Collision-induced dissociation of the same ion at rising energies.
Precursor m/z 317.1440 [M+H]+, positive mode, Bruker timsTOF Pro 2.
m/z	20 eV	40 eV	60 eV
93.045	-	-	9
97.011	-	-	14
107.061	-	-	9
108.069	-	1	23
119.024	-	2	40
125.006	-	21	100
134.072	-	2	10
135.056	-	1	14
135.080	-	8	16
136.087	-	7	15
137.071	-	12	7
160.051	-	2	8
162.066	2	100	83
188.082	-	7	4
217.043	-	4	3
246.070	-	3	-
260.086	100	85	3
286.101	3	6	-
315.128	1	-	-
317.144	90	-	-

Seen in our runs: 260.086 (C13H14N3OS+) tops the low-energy scan, 125.006 (C6H5OS+) tops the high-energy scan.
Q: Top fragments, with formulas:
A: 260.086 C13H14N3OS+; 162.066 C8H8N3O+; 136.087 C7H10N3+; 134.072 C7H8N3+; 125.006 C6H5OS+; 119.024 C6H3N2O+; 108.069 C6H8N2+; 97.011 C5H5S+
Q: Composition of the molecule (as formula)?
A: C16H20N4OS
Q: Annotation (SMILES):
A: Cc1csc(C(=O)Nc2ccc(N3CCN(C)CC3)nc2)c1
